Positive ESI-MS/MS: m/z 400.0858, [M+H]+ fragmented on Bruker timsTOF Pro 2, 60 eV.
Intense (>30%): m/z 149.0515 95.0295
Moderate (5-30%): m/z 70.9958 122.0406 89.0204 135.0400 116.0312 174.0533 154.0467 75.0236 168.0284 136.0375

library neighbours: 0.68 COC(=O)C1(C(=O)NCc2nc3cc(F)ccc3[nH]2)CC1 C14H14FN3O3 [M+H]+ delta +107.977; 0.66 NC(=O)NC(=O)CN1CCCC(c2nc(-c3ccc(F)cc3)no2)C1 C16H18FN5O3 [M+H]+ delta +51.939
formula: C16H13F4N5OS
fragments: 149.0515 C8H6FN2+, 95.0295 C6H4F+, 89.0204 C4H3F2+
smiles: C1(c2nc(-c3cccc(F)c3)no2)(C(F)(F)F)CCN(Cc2cnns2)C1
